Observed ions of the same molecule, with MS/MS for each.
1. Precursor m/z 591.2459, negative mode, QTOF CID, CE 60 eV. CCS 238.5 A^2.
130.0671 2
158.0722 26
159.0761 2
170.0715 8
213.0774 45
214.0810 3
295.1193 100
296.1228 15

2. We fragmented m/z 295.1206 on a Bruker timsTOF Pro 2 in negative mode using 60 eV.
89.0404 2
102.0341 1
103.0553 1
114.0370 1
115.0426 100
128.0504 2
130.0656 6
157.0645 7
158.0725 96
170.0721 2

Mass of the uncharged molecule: 296.1266 from 591.2459 as [2M-H]-, 296.1279 from 295.1206 as [M-H]-.
{"formula": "C16H16N4O2", "fragments": "from the [2M-H]- precursor, 295.1193 C16H15N4O2-; 213.0774 C11H9N4O-; 170.0715 C10H8N3-; 158.0722 C9H8N3-", "smiles": "Cc1ccoc1C(=O)NCCc1nc(-c2ccccc2)n[nH]1"}
